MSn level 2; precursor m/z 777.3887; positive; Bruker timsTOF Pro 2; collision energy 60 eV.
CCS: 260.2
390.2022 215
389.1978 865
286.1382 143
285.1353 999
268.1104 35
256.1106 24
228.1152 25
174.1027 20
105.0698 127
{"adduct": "[2M+H]+", "formula": "C23H24N4O2", "precursor_ion": "C46H49N8O4+", "groups": "amide; lactam; benzene ring; imidazole", "smiles": "C1(=O)CC(C(=O)Nc2cccc(-c3nccn3C)c2)CN1C(C)c1ccccc1"}
